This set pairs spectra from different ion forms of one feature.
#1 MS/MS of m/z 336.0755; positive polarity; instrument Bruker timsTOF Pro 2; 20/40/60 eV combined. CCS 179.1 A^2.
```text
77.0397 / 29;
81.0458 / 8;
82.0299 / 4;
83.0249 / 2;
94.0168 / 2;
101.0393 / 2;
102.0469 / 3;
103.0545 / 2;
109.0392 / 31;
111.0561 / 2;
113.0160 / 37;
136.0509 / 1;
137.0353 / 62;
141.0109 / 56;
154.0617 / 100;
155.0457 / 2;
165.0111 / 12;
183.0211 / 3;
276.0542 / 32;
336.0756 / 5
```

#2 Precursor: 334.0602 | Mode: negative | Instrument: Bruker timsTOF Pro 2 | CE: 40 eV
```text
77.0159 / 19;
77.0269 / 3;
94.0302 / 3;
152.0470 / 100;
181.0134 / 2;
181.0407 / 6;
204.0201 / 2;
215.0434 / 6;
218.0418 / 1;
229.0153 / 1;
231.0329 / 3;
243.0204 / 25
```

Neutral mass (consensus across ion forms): 335.0682 from 336.0755 as [M+H]+, 335.0675 from 334.0602 as [M-H]-
1. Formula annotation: C15H14ClN3O4
2. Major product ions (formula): from the [M-H]- precursor, 231.0329 C12H8ClN2O-; 152.0470 C6H6N3O2-
3. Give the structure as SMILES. COc1ccc(C(=O)NC(CC(=O)O)c2cccc(Cl)c2)nn1
4. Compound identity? 3-(3-chlorophenyl)-3-[(6-methoxypyridazin-3-yl)formamido]propanoic acid
